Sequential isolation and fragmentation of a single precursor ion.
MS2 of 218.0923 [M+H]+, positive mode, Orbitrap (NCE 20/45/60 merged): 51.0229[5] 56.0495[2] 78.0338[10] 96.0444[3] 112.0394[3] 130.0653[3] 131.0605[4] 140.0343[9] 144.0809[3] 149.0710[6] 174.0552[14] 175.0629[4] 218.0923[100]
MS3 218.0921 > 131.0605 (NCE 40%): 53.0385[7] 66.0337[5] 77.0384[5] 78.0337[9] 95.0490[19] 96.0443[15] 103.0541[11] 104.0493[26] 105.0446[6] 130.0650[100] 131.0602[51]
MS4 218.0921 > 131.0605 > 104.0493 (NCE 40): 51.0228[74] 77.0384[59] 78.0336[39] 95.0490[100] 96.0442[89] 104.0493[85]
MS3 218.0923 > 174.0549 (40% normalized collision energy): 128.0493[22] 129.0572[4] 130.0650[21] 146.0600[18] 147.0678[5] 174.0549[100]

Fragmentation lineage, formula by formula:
C11H12N3O2+ -(CH4N2)-> C10H8NO2+
1. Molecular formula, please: C11H11N3O2
2. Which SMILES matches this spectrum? Cc1cc(C)n(-c2ccc(C(=O)O)cn2)n1
